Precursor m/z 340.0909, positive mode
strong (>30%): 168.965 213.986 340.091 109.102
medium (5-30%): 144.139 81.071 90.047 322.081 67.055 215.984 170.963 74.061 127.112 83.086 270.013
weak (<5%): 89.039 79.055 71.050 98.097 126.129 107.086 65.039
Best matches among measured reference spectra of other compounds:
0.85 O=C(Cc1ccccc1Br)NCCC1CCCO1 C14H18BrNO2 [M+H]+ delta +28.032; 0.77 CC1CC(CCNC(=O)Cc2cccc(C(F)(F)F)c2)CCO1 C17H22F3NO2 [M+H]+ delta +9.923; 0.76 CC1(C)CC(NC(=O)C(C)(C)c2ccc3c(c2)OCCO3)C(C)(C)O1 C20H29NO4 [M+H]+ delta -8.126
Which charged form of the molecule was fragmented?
[M+H]+
So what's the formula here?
C16H22BrNO2
Output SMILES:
C(C)(C)C1CC(NC(=O)Cc2ccccc2Br)CCO1
Instrument:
Bruker timsTOF Pro 2
Collision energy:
stepped 20/40/60 eV
CCS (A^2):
169.0
